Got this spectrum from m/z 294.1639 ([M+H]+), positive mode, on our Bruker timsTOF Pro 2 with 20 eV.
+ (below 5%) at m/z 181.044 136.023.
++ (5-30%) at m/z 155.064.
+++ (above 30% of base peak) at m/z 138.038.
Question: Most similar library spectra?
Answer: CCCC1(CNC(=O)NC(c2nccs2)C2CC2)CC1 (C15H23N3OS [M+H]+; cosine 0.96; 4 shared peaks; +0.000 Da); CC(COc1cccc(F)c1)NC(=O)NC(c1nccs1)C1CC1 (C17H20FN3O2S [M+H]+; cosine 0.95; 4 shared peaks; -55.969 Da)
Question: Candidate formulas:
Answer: C15H23N3OS (+1.5 ppm), C13H25FNO3P (+3.5 ppm), C11H23N3O6 (-7.0 ppm); 18 CHNOPSFCl formulas within 10 ppm
Question: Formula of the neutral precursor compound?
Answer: C15H23N3OS
Question: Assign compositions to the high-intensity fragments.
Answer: 181.044 C8H9N2OS+, 155.064 C7H11N2S+, 138.038 C7H8NS+
Question: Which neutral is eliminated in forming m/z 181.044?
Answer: C7H15N
Question: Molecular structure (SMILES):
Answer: c1(C(NC(=O)NC2CCCCCC2)C2CC2)nccs1
Question: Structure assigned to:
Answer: 1-cycloheptyl-3-[cyclopropyl(1,3-thiazol-2-yl)methyl]urea
